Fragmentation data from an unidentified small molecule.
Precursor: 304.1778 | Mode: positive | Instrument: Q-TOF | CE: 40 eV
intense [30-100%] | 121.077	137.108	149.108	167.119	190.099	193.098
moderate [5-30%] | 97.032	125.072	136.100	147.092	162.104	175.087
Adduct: [M+H]+
Formula: C15H21N5O2
Smiles: CCn1cc(NC(=O)C2CCOC2c2nccn2CC)cn1
